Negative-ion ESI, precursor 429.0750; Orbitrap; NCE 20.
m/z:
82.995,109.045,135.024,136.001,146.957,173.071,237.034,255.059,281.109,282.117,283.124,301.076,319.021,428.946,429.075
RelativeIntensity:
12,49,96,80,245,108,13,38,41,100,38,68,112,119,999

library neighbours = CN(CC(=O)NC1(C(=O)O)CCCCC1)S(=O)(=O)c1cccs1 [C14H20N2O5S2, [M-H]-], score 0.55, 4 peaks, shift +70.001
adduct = [M-H]-
neutral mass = 430.0821
candidate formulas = C21H19FN2O3S2 (+0.4 ppm), C11H15ClF4N10S (-0.9 ppm), C32H14S (+1.5 ppm), C15H21F2O10P (-4.1 ppm); 161 CHNOPSFCl formulas within 5 ppm
formula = C21H19FN2O3S2
precursor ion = C21H18FN2O3S2-
smiles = O=C(Cc1ccc(F)cc1)Nc1ccc2c(c1)N(S(=O)(=O)c1cccs1)CCC2
